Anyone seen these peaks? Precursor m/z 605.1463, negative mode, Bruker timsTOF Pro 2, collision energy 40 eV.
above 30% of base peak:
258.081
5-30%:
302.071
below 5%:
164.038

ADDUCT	[2M-H]-
FORMULA	C12H17NO6S
PRECURSOR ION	C24H33N2O12S2-
FRAGMENTS	302.071 C12H16NO6S-, 258.081 C11H16NO4S-, 164.038 C5H10NO3S-
RDBE	5
SMILES	C1COCC(CC(=O)O)N1S(=O)(=O)c1cc(C)oc1C
NAME	2-{4-[(2,5-dimethylfuran-3-yl)sulfonyl]morpholin-3-yl}acetic acid
